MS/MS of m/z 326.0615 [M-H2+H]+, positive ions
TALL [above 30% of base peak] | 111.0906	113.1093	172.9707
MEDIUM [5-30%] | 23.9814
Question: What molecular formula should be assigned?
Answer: C12H18BrN5O
Question: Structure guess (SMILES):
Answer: O=C(NCc1nn(C)cc1Br)N1CCC2CNCC21
Question: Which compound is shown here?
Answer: rac-(3aR,6aR)-N-[(4-bromo-1-methyl-1H-pyrazol-3-yl)methyl]-octahydropyrrolo[2,3-c]pyrrole-1-carboxamide
Question: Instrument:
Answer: Bruker timsTOF Pro 2
Question: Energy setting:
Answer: stepped 20/40/60 eV
Question: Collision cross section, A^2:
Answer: 158.6
